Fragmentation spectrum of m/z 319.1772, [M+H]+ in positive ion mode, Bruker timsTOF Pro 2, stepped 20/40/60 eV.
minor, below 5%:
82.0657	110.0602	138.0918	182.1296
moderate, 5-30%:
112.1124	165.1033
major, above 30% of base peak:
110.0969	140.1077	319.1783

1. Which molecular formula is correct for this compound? C16H22N4O3
2. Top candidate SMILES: Cc1noc(C)c1Cc1nc(C2CN3CCCCC3CO2)no1
